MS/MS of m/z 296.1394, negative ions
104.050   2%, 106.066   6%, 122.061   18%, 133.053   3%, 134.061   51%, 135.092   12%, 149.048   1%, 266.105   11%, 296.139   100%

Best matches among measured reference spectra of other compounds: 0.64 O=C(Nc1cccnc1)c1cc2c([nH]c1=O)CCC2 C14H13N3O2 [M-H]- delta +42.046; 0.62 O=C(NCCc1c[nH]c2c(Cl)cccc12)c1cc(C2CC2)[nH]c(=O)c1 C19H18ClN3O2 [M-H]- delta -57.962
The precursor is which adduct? [M-H]-
Q: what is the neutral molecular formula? C17H19N3O2
Molecule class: Benzenoids > Benzene and substituted derivatives > Anilides
Proposed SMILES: C1CCc2[nH]cc(C(=O)Nc3ccc(CNC)cc3)c2C1=O
Instrument: Orbitrap ID-X
Which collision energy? stepped or merged NCE 20/45/60
